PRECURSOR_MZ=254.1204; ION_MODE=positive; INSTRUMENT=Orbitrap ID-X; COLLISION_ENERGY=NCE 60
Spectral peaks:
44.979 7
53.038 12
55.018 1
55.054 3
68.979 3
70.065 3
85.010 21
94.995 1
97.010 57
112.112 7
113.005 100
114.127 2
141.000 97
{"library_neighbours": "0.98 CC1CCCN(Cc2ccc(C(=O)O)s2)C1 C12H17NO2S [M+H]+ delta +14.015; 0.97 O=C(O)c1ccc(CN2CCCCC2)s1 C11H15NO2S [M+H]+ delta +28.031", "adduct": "[M+H]+", "candidate_formulas": "C8H20ClN5S (+1.3 ppm), C13H19NO2S (-2.1 ppm), C6H19N7S2 (-4.8 ppm); 6 CHNOPSFCl formulas within 5 ppm", "formula": "C13H19NO2S", "fragments": "141.000 C6H5O2S+, 113.005 C5H5OS+, 112.112 C7H14N+, 97.010 C5H5S+, 85.010 C4H5S+, 53.038 C4H5+", "smiles": "CC1CCCC(C)N1Cc1ccc(C(=O)O)s1"}
